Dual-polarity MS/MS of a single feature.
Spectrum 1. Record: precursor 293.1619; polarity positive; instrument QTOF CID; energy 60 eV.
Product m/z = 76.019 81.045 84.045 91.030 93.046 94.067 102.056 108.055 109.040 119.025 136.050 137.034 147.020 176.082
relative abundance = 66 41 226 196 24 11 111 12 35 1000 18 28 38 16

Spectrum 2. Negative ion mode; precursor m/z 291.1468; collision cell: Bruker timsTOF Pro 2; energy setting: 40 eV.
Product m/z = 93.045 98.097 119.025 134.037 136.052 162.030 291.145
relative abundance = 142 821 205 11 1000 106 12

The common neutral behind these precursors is 292.1546 from 293.1619 as [M+H]+; 292.1541 from 291.1468 as [M-H]-.
1. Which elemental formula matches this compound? C14H20N4O3
2. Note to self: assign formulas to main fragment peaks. from the [M-H]- precursor, 162.030 C7H4N3O2-, 136.052 C6H6N3O-, 119.025 C6H3N2O-, 98.097 C6H12N-, 93.045 C5H5N2-
3. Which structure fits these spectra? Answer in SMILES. CC1CN(C(=O)Nc2ccc(C(N)=O)nc2)C(C)CCO1
